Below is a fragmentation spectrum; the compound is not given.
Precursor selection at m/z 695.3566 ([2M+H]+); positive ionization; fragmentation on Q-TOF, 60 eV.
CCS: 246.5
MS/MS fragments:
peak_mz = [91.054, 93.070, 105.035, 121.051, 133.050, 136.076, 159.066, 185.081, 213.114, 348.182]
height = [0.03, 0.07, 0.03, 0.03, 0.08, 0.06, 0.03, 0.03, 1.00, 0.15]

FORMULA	C20H21N5O
SMILES	CN(C(=O)c1ccccc1)C1CC2CCC(C1)N2c1cnc(C#N)cn1
NAME	N-[8-(5-cyanopyrazin-2-yl)-8-azabicyclo[3.2.1]octan-3-yl]-N-methylbenzamide
